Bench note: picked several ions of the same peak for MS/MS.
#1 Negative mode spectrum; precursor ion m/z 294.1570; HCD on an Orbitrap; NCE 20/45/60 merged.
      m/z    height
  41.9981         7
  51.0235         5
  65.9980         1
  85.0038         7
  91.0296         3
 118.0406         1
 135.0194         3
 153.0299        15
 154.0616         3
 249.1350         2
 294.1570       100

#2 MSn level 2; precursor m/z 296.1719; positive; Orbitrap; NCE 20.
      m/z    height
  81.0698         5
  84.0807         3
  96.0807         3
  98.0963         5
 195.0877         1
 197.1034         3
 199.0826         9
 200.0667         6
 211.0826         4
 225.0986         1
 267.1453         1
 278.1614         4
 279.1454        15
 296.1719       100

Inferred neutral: 295.1643 from 294.1570 as [M-H]-; 295.1646 from 296.1719 as [M+H]+
What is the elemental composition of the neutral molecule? C13H21N5O3. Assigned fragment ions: from the [M+H]+ precursor, 279.1454 C13H19N4O3+, 211.0826 C8H11N4O3+, 199.0826 C7H11N4O3+, 98.0963 C6H12N+, 81.0698 C6H9+. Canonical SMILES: CCCc1[nH]nc(C(=O)N2CC(CN)CC2C)c1[N+](=O)[O-].
